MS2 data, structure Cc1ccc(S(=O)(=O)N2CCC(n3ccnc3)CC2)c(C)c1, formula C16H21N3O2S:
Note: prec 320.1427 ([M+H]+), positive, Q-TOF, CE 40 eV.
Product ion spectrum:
large (>30%) at m/z 105.071 [C8H9+].
medium (5-30%) at m/z 79.055	82.066 [C5H8N+]	169.032 [C8H9O2S+].
small (<5%) at m/z 69.045 [C3H5N2+]	77.039 [C6H5+]	103.055 [C8H7+].
